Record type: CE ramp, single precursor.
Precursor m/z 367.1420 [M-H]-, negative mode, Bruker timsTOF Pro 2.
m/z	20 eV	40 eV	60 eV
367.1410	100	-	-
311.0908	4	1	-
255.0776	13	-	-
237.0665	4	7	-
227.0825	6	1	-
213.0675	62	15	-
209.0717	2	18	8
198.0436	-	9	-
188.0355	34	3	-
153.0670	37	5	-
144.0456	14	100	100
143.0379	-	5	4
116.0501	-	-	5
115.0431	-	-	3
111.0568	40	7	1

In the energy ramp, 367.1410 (C19H19N4O4-) starts as the base peak and 144.0456 (C9H6NO-) ends as it.
Which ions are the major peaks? 255.0776 C14H11N2O3-; 213.0675 C12H9N2O2-; 209.0717 C13H9N2O-; 153.0670 C7H9N2O2-; 144.0456 C9H6NO-; 111.0568 C5H7N2O-
Composition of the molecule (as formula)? C19H20N4O4
Translate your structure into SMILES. CC(C)c1nnc(C2CN(C(=O)c3cc4ccccc4c(=O)[nH]3)CCO2)o1
